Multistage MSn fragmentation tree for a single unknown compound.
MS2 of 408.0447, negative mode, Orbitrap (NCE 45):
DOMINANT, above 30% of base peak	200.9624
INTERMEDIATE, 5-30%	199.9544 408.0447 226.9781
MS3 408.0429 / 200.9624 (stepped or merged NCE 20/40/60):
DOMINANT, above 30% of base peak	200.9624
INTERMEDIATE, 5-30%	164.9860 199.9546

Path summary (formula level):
C19H17Cl3N3O-, minus C12H14ClN gives C7H3Cl2N2O-
Q: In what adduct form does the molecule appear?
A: [M-H]-
Q: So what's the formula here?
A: C19H18Cl3N3O
Q: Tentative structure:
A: O=c1[nH]c2cc(Cl)c(Cl)cc2n1C1CCN(Cc2ccc(Cl)cc2)CC1
